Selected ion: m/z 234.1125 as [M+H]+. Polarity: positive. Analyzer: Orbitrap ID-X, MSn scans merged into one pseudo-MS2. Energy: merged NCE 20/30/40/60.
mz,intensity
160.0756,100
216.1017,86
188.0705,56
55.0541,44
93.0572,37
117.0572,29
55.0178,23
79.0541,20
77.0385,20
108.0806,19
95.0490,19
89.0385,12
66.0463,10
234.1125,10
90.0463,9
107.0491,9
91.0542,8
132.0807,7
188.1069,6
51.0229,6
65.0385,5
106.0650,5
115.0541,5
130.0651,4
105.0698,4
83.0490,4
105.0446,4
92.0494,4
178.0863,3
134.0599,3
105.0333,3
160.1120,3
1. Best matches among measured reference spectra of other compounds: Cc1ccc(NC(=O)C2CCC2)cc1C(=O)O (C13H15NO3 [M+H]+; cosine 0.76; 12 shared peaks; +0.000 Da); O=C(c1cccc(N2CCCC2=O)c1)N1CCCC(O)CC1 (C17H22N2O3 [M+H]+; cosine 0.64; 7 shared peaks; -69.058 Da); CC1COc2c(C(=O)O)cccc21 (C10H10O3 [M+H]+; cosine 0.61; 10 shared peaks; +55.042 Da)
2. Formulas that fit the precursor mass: C13H15NO3 (+0.1 ppm), C11H17F2NS (+1.1 ppm), C8H16ClN5O (+3.8 ppm), C7H16N5O2P (+4.6 ppm), C10H16FNO4 (-4.8 ppm); 6 CHNOPSFCl formulas within 5 ppm
3. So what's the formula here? C13H15NO3
4. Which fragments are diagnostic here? 77.0385 = phenyl
5. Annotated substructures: carboxylic acid, amide, benzene ring
6. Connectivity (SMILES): Cc1ccc(C(=O)O)cc1NC(=O)C1CCC1
7. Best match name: 3-[(cyclobutylcarbonyl)amino]-4-methylbenzoic acid
